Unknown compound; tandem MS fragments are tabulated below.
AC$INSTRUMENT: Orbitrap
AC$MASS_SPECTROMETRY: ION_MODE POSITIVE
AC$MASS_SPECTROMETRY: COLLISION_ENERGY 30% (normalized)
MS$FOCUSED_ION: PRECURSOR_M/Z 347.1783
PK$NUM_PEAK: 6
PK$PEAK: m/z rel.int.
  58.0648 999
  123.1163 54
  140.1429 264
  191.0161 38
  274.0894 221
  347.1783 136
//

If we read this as [M+H]+, the neutral should be 347.1783 - 1.0073 = 346.1710 Da.
Taking C19H26N2O2S from the 28 candidates at 5 ppm (-1.4 ppm error, RDBE 8).
So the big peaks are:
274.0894 C15H16NO2S+, loss of C4H11N
191.0161 C10H7O2S+, loss of C9H20N2
140.1429 C9H18N+, loss of C10H9NO2S
123.1163 C9H15+, loss of C10H12N2O2S
58.0648 C3H8N+, loss of C16H19NO2S
Match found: C19H26N2O2S / CC1(C)CC(NS(=O)(=O)c2cccc3ccccc23)CC(C)(C)N1
